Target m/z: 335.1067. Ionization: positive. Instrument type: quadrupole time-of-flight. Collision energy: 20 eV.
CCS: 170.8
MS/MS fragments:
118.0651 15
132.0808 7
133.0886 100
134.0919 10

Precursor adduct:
[M+H]+
Which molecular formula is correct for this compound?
C16H18N2O4S
Which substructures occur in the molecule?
ester, methoxy, aniline nitrogen, sulfonamide, benzene ring
Top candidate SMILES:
COC(=O)c1cc(S(=O)(=O)N2c3ccccc3CC2C)cn1C
